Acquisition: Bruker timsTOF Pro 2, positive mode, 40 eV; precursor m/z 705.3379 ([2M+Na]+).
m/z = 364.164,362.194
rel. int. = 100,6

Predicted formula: C19H23N3O3.
